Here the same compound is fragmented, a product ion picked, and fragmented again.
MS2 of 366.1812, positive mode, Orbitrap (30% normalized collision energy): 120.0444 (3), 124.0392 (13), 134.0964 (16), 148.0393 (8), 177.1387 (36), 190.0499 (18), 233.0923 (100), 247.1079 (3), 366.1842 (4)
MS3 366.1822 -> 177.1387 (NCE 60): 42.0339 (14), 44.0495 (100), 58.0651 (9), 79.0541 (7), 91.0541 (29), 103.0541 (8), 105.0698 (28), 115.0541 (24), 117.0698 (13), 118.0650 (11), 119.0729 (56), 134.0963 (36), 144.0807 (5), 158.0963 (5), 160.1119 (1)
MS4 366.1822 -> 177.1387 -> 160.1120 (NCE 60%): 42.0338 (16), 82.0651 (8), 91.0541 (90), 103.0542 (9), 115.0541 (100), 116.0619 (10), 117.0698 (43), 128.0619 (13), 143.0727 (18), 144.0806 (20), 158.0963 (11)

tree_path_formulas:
C21H24N3O3+ -(C10H7NO3)-> C11H17N2+ -(H3N)-> C11H14N+
Adduct	[M+H]+
Formula	C21H23N3O3
Smiles	CN1CCN(C(=O)CC2Oc3ccccc3NC2=O)C(c2ccccc2)C1
Name	2-[2-(4-methyl-2-phenylpiperazin-1-yl)-2-oxoethyl]-3,4-dihydro-2H-1,4-benzoxazin-3-one
